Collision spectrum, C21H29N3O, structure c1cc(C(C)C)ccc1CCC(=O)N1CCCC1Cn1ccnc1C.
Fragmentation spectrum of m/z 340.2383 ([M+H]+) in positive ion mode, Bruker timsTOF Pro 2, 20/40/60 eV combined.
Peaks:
tall: 258.187
medium: 84.081 / 105.070 / 133.102 / 340.239
short: 91.055 / 118.078
CCS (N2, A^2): 177.3
